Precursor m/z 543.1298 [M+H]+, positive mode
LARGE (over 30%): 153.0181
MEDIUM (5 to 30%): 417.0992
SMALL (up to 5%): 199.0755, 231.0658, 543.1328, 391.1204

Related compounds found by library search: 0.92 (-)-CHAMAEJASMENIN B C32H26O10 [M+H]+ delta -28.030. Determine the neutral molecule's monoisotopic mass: 542.1213. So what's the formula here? C30H22O10. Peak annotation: 417.0992 C24H17O7+; 231.0658 C13H11O4+; 199.0755 C13H11O2+. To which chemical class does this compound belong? Flavonoids / Biflavonoids and polyflavonoids. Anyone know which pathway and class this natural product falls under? Shikimates and Phenylpropanoids; Flavonoids; Flavanones. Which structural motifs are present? ketone; phenol; benzene ring. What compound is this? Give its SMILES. O=C1c2c(O)cc(O)cc2OC(c2ccc(O)cc2)C1C1C(=O)c2c(O)cc(O)cc2OC1c1ccc(O)cc1. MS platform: Orbitrap ID-X. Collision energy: NCE 15%.
